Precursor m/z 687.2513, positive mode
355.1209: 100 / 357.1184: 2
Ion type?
[2M+Na]+
Which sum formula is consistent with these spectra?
C16H20N4O2S
Sum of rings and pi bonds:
9
Instrument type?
Bruker timsTOF Pro 2
Which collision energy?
40 eV
Collision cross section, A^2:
244.9
